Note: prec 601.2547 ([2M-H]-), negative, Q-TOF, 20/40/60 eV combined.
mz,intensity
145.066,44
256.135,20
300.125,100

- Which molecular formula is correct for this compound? C17H19NO4
- Rings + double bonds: 9
- Can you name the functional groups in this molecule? carboxylic acid; amide; benzene ring; piperidine; furan
- Please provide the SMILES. Cc1cc2cc(C(=O)N3CCCC(C(=O)O)C3)oc2cc1C
